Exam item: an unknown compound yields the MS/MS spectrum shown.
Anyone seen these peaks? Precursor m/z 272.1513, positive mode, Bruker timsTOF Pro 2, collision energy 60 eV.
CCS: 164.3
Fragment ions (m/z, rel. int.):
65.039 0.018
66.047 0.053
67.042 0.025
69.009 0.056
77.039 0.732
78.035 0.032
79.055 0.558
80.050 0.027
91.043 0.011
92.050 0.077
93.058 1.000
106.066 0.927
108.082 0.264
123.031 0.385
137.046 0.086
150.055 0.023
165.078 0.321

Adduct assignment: [M+H]+. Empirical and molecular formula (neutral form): C14H17N5O. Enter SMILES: CCc1ccnc(C(=O)Nc2nnc3n2CCCC3)c1.
